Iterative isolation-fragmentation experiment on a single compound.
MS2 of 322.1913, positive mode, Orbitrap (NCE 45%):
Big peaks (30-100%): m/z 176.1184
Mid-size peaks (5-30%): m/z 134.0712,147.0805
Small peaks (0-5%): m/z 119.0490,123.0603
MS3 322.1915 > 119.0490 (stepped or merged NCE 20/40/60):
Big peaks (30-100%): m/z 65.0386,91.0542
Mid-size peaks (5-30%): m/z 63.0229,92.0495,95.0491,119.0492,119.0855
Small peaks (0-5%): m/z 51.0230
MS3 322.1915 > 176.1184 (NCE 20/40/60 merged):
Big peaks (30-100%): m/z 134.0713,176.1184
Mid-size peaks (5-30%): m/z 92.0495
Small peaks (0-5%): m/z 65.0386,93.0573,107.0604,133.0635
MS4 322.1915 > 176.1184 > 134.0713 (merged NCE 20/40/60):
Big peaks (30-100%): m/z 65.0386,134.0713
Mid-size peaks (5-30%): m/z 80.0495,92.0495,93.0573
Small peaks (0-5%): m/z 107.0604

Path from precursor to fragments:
C20H24N3O+ -(C12H17N3)-> C8H7O+
C20H24N3O+ -(C10H10O)-> C10H14N3+ -(C3H6)-> C7H8N3+
Selected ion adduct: [M+H]+. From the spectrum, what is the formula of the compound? C20H23N3O. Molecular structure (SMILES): C=CCc1cccc(CNc2nc3ccccc3n2CCC)c1O.
